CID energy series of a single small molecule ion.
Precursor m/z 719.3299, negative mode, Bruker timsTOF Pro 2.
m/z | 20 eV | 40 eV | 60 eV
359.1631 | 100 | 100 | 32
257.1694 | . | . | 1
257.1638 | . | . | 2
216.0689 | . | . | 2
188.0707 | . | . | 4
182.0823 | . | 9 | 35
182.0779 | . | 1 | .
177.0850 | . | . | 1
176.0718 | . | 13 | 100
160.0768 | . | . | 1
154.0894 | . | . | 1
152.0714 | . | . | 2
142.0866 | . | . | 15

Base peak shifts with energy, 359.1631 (C19H23N2O5-) first, then 176.0718 (C10H10NO2-) at the top of the ramp.
{"adduct": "[2M-H]-", "formula": "C19H24N2O5", "smiles": "OC(=O)C1(NC(=O)COc2ccc(N3CCCC3=O)cc2)CCCCC1"}
